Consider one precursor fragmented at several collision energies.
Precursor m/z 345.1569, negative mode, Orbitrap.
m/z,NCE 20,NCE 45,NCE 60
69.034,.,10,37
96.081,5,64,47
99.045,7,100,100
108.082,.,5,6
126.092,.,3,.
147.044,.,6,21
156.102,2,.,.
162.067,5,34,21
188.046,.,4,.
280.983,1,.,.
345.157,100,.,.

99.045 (C5H7O2-) becomes the base peak at high energy, while 345.157 (C17H21N4O4-) holds that role at low energy.
Adduct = [M-H]-
Fragments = 162.067 C8H8N3O-, 147.044 C7H5N3O-, 99.045 C5H7O2-, 96.081 C6H10N-, 69.034 C4H5O-
Formula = C17H22N4O4
Smiles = Cn1nc(-c2ccco2)cc1NC(=O)N1CCOC2(CCCOC2)C1
